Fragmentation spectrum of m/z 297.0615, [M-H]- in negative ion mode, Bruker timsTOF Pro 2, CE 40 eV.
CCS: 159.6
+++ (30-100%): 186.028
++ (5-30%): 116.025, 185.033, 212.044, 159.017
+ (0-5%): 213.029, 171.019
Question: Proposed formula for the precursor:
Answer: C12H8F3N4O2-
Question: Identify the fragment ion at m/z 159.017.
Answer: C6H2F3N2-
Question: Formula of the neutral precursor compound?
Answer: C12H9F3N4O2
Question: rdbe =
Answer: 9
Question: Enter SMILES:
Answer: CN1C(=O)CC(Nc2nc(C(F)(F)F)ccc2C#N)C1=O
